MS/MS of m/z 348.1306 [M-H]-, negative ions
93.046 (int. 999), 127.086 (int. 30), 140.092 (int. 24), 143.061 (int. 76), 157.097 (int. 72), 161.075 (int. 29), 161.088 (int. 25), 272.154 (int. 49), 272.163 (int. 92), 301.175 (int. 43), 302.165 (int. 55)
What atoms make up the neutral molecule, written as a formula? C16H20FN5OS. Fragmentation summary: 127.086 C6H11N2O-, 93.046 C5H5N2-. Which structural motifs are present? tertiary amine; urea; pyridine; pyrrolidine; thiazole. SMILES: Cc1nc(CN2CC(F)CC2CNC(=O)Nc2cccnc2)cs1. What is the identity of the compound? 3-{[(2S,4S)-4-fluoro-1-[(2-methyl-1,3-thiazol-4-yl)methyl]pyrrolidin-2-yl]methyl}-1-(pyridin-3-yl)urea. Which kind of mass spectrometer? Bruker timsTOF Pro 2. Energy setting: 40 eV. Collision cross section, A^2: 194.7.
